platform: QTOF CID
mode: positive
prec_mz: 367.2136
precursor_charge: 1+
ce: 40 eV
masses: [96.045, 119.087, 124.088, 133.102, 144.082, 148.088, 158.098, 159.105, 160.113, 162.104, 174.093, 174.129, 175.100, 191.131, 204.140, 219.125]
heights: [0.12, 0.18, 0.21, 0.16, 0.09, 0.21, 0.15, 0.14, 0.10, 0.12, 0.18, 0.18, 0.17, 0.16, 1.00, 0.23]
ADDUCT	[M+H]+
FRAGMENTS	219.125 C11H15N4O+, 204.140 C13H18NO+, 148.088 C8H10N3+
FORMULA	C21H26N4O2
RDBE	11
GROUPS	tertiary amine; benzene ring; morpholine; pyrazole
SMILES	CCc1ccc(C2CN(Cc3cc(-c4cnn(C)c4C)no3)CCO2)cc1
